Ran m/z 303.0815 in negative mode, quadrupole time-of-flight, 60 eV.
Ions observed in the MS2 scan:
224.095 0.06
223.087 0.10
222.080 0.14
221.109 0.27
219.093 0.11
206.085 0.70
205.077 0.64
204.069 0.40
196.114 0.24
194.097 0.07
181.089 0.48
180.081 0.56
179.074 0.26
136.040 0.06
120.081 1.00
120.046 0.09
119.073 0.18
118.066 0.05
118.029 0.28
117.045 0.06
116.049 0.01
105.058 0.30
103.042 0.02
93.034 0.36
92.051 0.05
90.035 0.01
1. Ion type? [M-H]-
2. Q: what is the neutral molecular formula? C15H16N2O3S
3. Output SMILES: CCc1cccc(NS(=O)(=O)c2ccc(C(N)=O)cc2)c1
4. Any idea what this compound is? 4-[(3-ethylphenyl)sulfamoyl]benzamide
